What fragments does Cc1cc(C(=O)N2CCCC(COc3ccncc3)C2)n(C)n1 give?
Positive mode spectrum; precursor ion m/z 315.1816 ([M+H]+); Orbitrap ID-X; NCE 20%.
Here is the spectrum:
123.055:11[C6H7N2O+] 137.071:6[C7H9N2O+] 164.082:2[C8H10N3O+] 220.145:100[C12H18N3O+]
